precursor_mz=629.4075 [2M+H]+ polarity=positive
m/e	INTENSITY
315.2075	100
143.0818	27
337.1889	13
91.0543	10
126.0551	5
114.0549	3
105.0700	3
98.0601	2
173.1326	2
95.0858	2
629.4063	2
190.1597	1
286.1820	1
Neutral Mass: 314.1994
Formula: C19H26N2O2
Fragments: 315.2075 C19H27N2O2+, 143.0818 C6H11N2O2+, 126.0551 C6H8NO2+, 114.0549 C5H8NO2+, 91.0543 C7H7+
Name: N-(2-benzylcyclohexyl)-6-oxopiperidine-3-carboxamide
Smiles: O=C1CCC(C(=O)NC2CCCCC2Cc2ccccc2)CN1
Instrument: Bruker timsTOF Pro 2
Collision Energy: 20/40/60 eV combined
Ccs: 250.2
